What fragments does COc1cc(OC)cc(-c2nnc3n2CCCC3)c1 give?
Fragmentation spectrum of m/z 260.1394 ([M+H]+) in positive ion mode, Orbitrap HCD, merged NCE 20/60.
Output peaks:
164.0705:182
190.0862:34
202.0974:527 (C11H12N3O+)
217.1211:51
219.1003:67 (C11H13N3O2+)
245.1161:32 (C13H15N3O2+)
260.1393:999 (C14H18N3O2+)
